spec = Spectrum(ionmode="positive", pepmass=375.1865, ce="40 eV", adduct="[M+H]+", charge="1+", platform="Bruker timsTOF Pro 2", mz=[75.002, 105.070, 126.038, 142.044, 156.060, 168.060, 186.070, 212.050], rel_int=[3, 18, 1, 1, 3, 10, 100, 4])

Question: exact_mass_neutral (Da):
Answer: 374.1776
Question: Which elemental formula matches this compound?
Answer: C19H26N4O2S
Question: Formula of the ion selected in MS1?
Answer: C19H27N4O2S+
Question: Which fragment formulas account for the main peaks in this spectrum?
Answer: 186.070 C7H12N3OS+; 168.060 C7H10N3S+; 105.070 C8H9+
Question: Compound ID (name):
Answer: 1-{[2-(2-methylpropyl)phenyl]methyl}-3-[5-(oxan-4-yl)-1,3,4-thiadiazol-2-yl]urea
Question: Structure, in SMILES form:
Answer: CC(C)Cc1ccccc1CNC(=O)Nc1nnc(C2CCOCC2)s1
